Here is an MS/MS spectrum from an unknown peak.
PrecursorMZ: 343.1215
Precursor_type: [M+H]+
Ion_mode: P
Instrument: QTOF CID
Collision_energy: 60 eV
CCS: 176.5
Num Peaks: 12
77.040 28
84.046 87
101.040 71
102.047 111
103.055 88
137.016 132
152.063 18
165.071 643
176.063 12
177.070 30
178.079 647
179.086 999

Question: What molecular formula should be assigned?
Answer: C19H19ClN2O2
Question: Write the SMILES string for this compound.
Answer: O=C1CCC(C(=O)NC(Cc2ccccc2Cl)c2ccccc2)N1
